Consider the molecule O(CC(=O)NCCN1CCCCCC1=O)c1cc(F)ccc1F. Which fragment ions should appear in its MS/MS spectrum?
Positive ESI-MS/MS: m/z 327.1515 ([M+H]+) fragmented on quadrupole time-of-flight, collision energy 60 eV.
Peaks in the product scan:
strong (>30%): 85.052 [C4H7NO+] 140.108 [C8H14NO+]
medium (5-30%): 69.070 [C5H9+] 96.082 [C6H10N+] 98.061 [C5H8NO+] 112.113 [C7H14N+] 139.124 [C8H15N2+]
weak (<5%): 84.081 [C5H10N+] 95.086 [C7H11+] 97.065 [C6H9O+] 143.031 [C7H5F2O+]
Collision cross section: 177.0
